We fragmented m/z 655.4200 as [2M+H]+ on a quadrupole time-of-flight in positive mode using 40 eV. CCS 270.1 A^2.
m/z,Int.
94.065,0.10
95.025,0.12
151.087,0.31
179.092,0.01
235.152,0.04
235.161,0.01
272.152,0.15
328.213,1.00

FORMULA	C18H25N5O
FRAGMENTS	328.213 C18H26N5O+, 272.152 C14H18N5O+, 151.087 C8H11N2O+, 95.025 C4H3N2O+, 94.065 C6H8N+
SMILES	CC(C)(C)n1cc(C(=O)N2CCN(Cc3cccnc3)CC2)cn1
